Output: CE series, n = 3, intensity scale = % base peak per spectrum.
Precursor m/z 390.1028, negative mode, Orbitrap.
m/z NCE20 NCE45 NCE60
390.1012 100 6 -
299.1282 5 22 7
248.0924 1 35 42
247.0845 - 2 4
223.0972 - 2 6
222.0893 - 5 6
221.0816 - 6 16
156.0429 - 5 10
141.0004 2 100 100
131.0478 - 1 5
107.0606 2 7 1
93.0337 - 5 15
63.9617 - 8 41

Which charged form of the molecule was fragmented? [M-H]-
What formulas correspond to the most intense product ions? 248.0924 C14H10N5-, 156.0429 C8H4N4-, 63.9617 O2S-
Deduce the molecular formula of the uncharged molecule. C20H17N5O2S
Structural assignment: Nc1ccc(Nc2nc3ccccc3nc2NS(=O)(=O)c2ccccc2)cc1
